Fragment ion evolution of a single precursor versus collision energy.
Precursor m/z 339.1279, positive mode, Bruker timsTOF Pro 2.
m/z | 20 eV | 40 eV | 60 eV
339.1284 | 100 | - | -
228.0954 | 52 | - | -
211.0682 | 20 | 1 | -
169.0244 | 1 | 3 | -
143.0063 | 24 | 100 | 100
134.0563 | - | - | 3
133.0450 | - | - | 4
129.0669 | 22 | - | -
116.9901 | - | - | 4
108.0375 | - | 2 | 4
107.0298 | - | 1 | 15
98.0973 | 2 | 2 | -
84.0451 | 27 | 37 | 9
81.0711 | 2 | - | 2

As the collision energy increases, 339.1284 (C17H21ClFN2O2+) gives way to 143.0063 (C7H5ClF+) as the dominant ion.
adduct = [M+H]+
formula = C17H20ClFN2O2
name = (2R)-N-{[1-(2-chloro-4-fluorophenyl)cyclopentyl]methyl}-5-oxopyrrolidine-2-carboxamide
smiles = C1(=O)CCC(C(=O)NCC2(c3ccc(F)cc3Cl)CCCC2)N1
